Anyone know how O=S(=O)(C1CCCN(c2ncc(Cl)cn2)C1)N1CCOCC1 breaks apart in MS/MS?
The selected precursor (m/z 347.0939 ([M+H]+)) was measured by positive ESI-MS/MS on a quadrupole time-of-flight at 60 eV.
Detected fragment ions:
# INTENSE (> 30 %)
142.017 [C5H5ClN3+] / 168.033 [C7H7ClN3+]
# MODERATE (5–30 %)
112.991 [C4H2ClN2+] / 115.006 [C4H4ClN2+] / 130.017 [C4H5ClN3+] / 140.002 [C5H3ClN3+] / 141.022 [C6H6ClN2+] / 154.017 [C6H5ClN3+] / 196.065 [C9H11ClN3+]
# FAINT (≤ 5 %)
85.980 / 131.001 / 167.025 / 180.033 [C8H7ClN3+] / 181.041 / 182.048 [C8H9ClN3+] / 194.048 [C9H9ClN3+]
